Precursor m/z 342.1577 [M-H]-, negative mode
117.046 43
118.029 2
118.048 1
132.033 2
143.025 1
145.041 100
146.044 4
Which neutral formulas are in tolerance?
C17H21N5O3 (+1.6 ppm), C11H23F2N5O5 (-5.1 ppm), C14H25N5O3S (-8.3 ppm); 42 CHNOPSFCl formulas within 10 ppm
Top-ranked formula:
C17H21N5O3
Top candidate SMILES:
C1(=O)NCC2(CCN(C(=O)Cn3c(=O)[nH]c4ccccc43)CC2)N1C
Instrument:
Bruker timsTOF Pro 2
Collision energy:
60 eV
CCS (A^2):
175.2
